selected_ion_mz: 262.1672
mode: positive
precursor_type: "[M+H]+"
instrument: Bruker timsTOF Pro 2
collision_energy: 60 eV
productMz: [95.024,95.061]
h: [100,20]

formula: C13H19N5O
fragments: 95.061 C5H7N2+, 95.024 C4H3N2O+
smiles: CC(C)n1cc(C(=O)N(C)Cc2nccn2C)cn1
